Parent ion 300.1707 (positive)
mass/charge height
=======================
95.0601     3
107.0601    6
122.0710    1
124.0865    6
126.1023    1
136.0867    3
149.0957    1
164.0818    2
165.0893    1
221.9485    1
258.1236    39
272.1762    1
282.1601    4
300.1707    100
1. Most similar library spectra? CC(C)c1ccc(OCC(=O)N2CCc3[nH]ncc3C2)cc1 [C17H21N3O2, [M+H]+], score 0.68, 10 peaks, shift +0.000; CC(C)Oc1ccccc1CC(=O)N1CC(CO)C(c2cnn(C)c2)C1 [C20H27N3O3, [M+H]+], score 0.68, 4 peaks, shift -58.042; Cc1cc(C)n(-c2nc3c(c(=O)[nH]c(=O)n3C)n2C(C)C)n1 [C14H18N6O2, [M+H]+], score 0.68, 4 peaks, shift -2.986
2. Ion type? [M+H]+
3. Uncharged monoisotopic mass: 299.1634
4. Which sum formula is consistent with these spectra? C17H21N3O2
5. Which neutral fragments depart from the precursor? H2O (water) to 282.1601, C3H6 (propene) to 258.1236
6. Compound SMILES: c1ccc(OCC(=O)N2CCc3[nH]ncc3C2)c(C(C)C)c1
7. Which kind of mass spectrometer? Orbitrap ID-X
8. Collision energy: 15% (normalized)
